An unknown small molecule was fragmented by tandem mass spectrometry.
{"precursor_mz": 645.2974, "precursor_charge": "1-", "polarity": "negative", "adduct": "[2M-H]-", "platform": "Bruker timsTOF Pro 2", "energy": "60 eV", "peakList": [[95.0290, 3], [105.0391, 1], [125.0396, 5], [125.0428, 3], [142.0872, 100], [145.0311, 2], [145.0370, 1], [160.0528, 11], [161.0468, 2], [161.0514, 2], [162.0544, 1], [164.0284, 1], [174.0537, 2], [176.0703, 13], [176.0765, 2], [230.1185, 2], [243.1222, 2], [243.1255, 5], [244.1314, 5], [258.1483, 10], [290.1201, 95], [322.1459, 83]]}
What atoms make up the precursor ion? C34H43F2N2O8-
What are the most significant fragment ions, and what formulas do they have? 322.1459 C17H21FNO4-, 290.1201 C16H17FNO3-, 258.1483 C16H20NO2-, 176.0703 C10H10NO2-, 160.0528 C10H8O2-, 142.0872 C7H12NO2-, 95.0290 C6H4F-
Molecular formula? C17H22FNO4
Which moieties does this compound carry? carboxylic acid, amide, methoxy, benzene ring, piperidine, aryl fluoride
Putative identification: 2-{1-[3-(2-fluoro-3-methoxyphenyl)propanoyl]piperidin-4-yl}acetic acid
Structure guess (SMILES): COc1cccc(CCC(=O)N2CCC(CC(=O)O)CC2)c1F
